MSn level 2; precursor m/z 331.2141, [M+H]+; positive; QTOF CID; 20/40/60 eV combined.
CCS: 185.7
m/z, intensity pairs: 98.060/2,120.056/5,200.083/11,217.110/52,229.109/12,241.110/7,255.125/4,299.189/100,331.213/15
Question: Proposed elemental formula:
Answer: C18H26N4O2
Question: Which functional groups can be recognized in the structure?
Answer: methoxy; aniline nitrogen; pyridine; pyrimidine
Question: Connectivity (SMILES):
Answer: CCC(CC)(CNc1ccc(-c2nc(C)c(C)c(=O)[nH]2)cn1)OC
Question: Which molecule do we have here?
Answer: 2-{6-[(2-ethyl-2-methoxybutyl)amino]pyridin-3-yl}-5,6-dimethyl-3,4-dihydropyrimidin-4-one
